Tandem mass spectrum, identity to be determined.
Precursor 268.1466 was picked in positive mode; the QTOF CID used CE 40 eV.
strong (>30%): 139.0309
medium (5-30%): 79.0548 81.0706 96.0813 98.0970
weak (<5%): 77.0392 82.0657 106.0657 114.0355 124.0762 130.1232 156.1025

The [M+H]+ assignment implies a neutral mass of 268.1466 - 1.0073 = 267.1393 Da.
The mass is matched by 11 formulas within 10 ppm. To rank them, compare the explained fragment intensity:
C13H18FN3O2 +3.8 ppm, 100%
C13H21N3OS -4.5 ppm, 98%
C16H17N3O +8.1 ppm, 98%
Fragment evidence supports C13H18FN3O2 and C16H17N3O equally; accepted formula C13H18FN3O2 at +3.8 ppm with RDBE 6.
Diagnostic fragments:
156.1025 C8H14NO2+, loss of C5H5FN2
139.0309 C6H4FN2O+, loss of C7H15NO
124.0762 C7H10NO+, loss of C6H9FN2O
98.0970 C6H12N+, loss of C7H7FN2O2
96.0813 C6H10N+, loss of C7H9FN2O2
81.0706 C6H9+, loss of C7H10FN3O2
Parts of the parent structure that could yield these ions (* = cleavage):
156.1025 *C(=O)N1CCC(COC)CC1
139.0309 *C(=O)Nc1ccncc1F
124.0762 *CC1CCN(C(*)=O)CC1
98.0970 *CC1CCN(*)CC1
Record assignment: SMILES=COCC1CCN(C(=O)Nc2ccncc2F)CC1; formula=C13H18FN3O2
